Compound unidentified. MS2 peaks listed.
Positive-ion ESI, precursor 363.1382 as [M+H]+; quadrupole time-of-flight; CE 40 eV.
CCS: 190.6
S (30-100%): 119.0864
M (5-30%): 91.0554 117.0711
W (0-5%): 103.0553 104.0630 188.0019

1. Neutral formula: C18H22N2O4S
2. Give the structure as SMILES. CCc1ccc(CN(C(=O)c2coc(S(=O)(=O)NC)c2)C2CC2)cc1
